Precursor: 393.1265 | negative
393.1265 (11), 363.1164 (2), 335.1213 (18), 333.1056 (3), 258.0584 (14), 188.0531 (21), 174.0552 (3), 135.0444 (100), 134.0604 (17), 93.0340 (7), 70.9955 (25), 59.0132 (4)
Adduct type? [M-H]-. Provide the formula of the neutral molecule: C22H22N2O3S. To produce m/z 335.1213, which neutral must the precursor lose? C2H2O2. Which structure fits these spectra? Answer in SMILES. CC(=O)c1ccc(OCC(=O)NCc2sc(-c3ccccc3C)nc2C)cc1. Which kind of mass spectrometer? Orbitrap ID-X. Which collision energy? merged NCE 20/30/60.
